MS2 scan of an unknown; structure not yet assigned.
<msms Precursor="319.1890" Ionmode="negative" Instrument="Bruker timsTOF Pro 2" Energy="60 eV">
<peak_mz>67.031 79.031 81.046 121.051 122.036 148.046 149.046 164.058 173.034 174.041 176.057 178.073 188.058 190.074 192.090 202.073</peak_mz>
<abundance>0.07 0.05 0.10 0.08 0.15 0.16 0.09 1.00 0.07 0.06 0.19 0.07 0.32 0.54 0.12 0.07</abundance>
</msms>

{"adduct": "[M-H]-", "fragments": "192.090 C8H10N5O-, 190.074 C8H8N5O-, 188.058 C8H6N5O-, 176.057 C7H6N5O-, 164.058 C6H6N5O-", "formula": "C15H24N6O2", "rdbe": "7", "smiles": "CC1CN(CC(C)(C)O)CCN1c1nc2c(cnn2C)c(=O)[nH]1", "name": "6-[4-(2-hydroxy-2-methylpropyl)-2-methylpiperazin-1-yl]-1-methyl-1H,4H,5H-pyrazolo[3,4-d]pyrimidin-4-one"}
